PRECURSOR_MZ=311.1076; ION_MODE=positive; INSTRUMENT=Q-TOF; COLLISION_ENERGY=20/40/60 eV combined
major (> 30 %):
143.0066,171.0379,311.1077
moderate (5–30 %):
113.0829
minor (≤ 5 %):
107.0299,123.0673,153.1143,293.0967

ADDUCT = [M+H]+
FORMULA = C14H16ClFN4O
SMILES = Cc1nc(NC(=O)C(C)(C)c2ccc(Cl)cc2F)nn1C
